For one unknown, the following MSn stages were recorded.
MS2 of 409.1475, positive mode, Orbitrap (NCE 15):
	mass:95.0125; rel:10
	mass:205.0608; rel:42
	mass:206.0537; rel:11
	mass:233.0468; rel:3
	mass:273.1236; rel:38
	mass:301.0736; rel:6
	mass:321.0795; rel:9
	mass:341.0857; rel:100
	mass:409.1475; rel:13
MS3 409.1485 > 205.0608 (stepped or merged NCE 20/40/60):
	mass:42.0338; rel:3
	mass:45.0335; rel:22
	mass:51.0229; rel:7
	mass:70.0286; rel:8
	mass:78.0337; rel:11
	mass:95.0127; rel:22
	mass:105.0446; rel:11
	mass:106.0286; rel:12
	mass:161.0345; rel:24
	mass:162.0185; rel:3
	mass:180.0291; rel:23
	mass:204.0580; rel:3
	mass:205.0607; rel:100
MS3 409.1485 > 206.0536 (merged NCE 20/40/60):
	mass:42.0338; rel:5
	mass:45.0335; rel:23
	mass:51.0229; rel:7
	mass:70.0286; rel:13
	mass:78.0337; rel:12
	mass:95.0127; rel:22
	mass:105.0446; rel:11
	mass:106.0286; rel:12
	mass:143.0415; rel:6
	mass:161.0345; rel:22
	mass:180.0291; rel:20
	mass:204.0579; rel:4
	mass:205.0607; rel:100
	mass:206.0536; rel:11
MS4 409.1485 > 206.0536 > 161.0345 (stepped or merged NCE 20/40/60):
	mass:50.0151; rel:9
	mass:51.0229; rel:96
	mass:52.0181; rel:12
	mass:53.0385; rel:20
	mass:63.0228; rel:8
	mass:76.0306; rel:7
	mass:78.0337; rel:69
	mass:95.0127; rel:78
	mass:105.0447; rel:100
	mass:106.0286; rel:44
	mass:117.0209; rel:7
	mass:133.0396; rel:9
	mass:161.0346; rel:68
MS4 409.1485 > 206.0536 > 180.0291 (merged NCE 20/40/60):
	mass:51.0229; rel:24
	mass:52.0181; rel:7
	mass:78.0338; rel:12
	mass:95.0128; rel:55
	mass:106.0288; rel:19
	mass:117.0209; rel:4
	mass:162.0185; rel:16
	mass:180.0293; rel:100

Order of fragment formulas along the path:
C19H20F3N4O3+ -(C9H11F3N2)-> C10H9N2O3+
C19H20F3N4O3+ -(C12H13NO2)-> C7H7F3N3O+
ADDUCT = [M+H]+
FORMULA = C19H19F3N4O3
SMILES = O=C(c1cc(-c2ccco2)on1)N(CCn1ccc(C(F)(F)F)n1)C1CCCC1
